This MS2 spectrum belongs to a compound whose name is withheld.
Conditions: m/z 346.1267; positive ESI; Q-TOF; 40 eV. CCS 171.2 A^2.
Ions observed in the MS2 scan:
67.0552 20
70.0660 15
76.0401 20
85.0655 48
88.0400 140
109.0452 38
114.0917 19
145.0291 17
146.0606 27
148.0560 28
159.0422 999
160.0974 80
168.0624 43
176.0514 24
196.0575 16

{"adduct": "[M+H]+", "fragments": "160.0974 C7H14NO3+, 159.0422 C8H6F3+, 88.0400 C3H6NO2+", "formula": "C16H18F3NO4", "rdbe": "7", "smiles": "O=C(O)CN(C(=O)Cc1ccccc1C(F)(F)F)C1CCOCC1"}
